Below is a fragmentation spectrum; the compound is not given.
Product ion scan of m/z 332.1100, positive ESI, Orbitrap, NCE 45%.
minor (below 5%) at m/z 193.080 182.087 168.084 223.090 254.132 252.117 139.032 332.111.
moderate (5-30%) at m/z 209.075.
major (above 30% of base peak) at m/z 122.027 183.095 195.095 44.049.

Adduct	[M+H]+
Formula	C13H21N3O3S2
Smiles	CCC1CCc2nc(NC(=O)CN(C)S(C)(=O)=O)sc2C1
